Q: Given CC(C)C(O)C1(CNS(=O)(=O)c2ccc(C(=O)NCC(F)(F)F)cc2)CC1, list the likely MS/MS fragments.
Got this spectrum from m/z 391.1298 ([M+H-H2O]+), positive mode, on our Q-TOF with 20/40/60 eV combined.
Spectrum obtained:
- tall, >30%: 103.0186, 109.1020, 202.0482, 266.0101, 295.0362
- medium, 5-30%: 67.0545, 75.0232, 79.0546, 81.0702, 96.0817, 110.0970, 125.1208, 174.0534, 335.0678, 391.1306
- short, <5%: 283.0365
